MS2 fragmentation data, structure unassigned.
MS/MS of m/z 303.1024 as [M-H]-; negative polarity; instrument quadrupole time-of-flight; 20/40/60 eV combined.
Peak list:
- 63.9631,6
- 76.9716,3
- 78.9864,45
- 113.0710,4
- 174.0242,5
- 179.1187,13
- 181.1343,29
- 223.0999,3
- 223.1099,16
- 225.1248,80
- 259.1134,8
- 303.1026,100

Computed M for [M-H]-: 303.1024 + 1.0073 = 304.1097
How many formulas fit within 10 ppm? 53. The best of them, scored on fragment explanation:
C11H18FN4O3P -1.2 ppm, 96%
C12H20N2O5S +1.3 ppm, 100%
C9H21FN2O6S -2.5 ppm, 100%
C10H17FN6O2S -6.9 ppm, 100%
Tie-break: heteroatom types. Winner C12H20N2O5S (+1.3 ppm, RDBE 4); runner-up C9H21FN2O6S needs more element kinds.
Sub-formulas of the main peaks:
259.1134 C11H19N2O3S-, loss of carbon dioxide (CO2)
225.1248 C11H17N2O3-, loss of CH2O2S
223.1099 C11H15N2O3-, loss of CH4O2S
181.1343 C10H17N2O-, loss of C2H2O4S
179.1187 C10H15N2O-, loss of C2H4O4S
174.0242 C6H8NO3S-, loss of C6H11NO2
113.0710 C5H9N2O-, loss of C7H10O4S
78.9864 CH3O2S-, loss of C11H16N2O3
63.9631 O2S-, loss of C12H19N2O3
Fragment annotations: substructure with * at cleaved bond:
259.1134 *C1CCCN(C(=O)C2CCCN2S(C)(=O)=O)C1
225.1248 *N1CCCC1C(=O)N1CCCC(C(=O)O)C1
223.1099 *N1CCCC1C(=O)N1CCCC(C(=O)O)C1
181.1343 *C1CCCN(C(=O)C2CCCN2*)C1
With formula C12H20N2O5S, the structure that explains the spectrum is C1(C(=O)O)CCCN(C(=O)C2CCCN2S(C)(=O)=O)C1.
